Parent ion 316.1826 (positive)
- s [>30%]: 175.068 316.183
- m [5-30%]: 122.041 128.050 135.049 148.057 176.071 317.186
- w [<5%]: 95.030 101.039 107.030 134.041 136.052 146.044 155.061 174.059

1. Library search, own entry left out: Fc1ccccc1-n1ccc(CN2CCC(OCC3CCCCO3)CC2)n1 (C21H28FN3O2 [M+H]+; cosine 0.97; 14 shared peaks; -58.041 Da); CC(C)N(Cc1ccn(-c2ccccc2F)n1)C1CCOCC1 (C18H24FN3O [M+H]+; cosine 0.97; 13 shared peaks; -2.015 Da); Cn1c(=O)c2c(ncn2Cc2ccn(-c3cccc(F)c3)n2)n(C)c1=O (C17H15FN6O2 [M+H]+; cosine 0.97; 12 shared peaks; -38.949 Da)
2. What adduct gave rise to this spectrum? [M+H]+
3. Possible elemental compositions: C10H24ClF2N7 (+1.1 ppm), C18H22FN3O (+2.0 ppm), C10H21N9O3 (-4.5 ppm), C18H25N3S (-5.1 ppm), C15H26FN3OS (-8.7 ppm); 22 CHNOPSFCl formulas within 10 ppm
4. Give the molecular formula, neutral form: C18H22FN3O
5. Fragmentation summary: 175.068 C10H8FN2+, 95.030 C6H4F+
6. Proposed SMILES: Fc1ccccc1-n1ccc(CN2CCCC3(CCOC3)C2)n1
7. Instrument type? Bruker timsTOF Pro 2
8. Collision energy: 20/40/60 eV combined
9. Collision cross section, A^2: 173.4
